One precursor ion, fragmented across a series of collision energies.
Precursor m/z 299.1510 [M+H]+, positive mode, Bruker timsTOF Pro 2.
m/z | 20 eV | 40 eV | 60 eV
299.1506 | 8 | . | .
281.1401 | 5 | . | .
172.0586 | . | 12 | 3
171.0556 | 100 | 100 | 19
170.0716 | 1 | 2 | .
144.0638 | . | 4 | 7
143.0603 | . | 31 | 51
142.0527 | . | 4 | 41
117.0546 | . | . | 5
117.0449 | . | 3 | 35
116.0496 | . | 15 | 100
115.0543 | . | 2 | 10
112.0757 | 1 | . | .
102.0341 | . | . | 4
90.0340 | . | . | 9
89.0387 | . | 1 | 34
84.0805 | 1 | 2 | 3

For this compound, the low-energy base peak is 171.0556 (C10H7N2O+) and the high-energy base peak is 116.0496 (C8H6N+).
- What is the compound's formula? C16H18N4O2
- Annotation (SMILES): c1cc(-n2cccn2)ccc1C(=O)NC1CCCCNC1=O
- Record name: N-(2-oxoazepan-3-yl)-4-(1H-pyrazol-1-yl)benzamide
